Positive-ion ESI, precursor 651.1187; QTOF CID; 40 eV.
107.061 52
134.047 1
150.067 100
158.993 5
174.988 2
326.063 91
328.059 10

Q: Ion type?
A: [2M+H]+
Q: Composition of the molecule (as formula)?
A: C13H15N3O3S2
Q: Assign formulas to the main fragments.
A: 158.993 C6H7OS2+, 150.067 C7H8N3O+, 107.061 C6H7N2+
Q: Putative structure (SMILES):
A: CCc1ccc(S(=O)(=O)Nc2ccc(NC(N)=O)cc2)s1
